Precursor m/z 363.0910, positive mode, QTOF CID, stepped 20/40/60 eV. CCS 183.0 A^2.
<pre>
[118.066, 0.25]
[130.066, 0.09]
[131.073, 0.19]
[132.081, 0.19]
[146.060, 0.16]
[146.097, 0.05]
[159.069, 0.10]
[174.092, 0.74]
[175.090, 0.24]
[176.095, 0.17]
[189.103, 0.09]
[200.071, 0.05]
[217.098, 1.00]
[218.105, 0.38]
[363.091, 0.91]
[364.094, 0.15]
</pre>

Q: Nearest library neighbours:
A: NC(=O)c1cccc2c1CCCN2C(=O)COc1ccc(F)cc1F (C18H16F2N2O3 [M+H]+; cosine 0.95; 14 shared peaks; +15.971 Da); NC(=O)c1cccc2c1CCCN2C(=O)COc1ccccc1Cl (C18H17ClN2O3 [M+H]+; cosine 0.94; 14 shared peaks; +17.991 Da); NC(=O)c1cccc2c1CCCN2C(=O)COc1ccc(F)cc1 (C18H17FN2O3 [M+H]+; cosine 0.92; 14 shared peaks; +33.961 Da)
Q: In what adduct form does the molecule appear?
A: [M+H]+
Q: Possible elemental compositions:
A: C15H19FO7S (+0.5 ppm), C17H8F2N8 (-0.8 ppm), C18H16ClFN2O3 (+1.0 ppm), C12H17F3O9 (+3.5 ppm), C13H25Cl2FN2S2 (+4.7 ppm); 129 CHNOPSFCl formulas within 10 ppm
Q: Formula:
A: C18H16ClFN2O3
Q: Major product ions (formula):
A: 200.071 C12H10NO2+; 176.095 C10H12N2O+; 146.060 C9H8NO+; 131.073 C9H9N+
Q: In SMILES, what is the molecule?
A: NC(=O)c1cccc2c1CCCN2C(=O)COc1ccc(F)cc1Cl
